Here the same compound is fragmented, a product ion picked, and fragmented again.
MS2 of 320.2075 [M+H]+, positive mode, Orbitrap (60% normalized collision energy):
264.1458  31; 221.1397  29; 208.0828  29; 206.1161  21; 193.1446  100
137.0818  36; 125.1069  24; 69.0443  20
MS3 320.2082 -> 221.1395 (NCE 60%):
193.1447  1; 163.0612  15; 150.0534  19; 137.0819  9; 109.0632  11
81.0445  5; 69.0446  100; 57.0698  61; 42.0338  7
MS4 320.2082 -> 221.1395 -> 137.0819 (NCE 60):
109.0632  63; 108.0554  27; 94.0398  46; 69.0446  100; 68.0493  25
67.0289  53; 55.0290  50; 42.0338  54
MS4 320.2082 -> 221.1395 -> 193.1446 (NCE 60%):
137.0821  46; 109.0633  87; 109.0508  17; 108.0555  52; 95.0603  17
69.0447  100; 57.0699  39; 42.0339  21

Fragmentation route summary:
C16H26N5O2+ -(C5H9NO)-> C11H17N4O+ -(CO)-> C10H17N4+
FORMULA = C16H25N5O2
SMILES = CC(C)CN1CCn2c1nc1c2c(=O)n(CC(C)C)c(=O)n1C
